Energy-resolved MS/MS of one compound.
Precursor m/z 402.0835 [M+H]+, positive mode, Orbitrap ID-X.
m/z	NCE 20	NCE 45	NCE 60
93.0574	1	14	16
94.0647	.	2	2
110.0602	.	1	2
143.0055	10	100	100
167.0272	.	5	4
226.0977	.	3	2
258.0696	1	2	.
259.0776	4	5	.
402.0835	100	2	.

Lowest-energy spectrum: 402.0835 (C20H18ClFN3OS+) on top. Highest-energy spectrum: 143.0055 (C7H5ClF+) on top.
MS2 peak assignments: 143.0055 C7H5ClF+, 93.0574 C6H7N+
Which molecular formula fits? C20H17ClFN3OS
Annotation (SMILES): O=c1nc(SCc2c(F)cccc2Cl)c2c(n1Cc1ccccn1)CCC2
